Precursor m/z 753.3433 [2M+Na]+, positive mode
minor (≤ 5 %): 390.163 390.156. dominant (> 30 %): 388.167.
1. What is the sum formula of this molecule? C18H27N3O3S
2. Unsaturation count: 7
3. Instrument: Bruker timsTOF Pro 2
4. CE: 40 eV
5. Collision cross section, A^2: 283.9
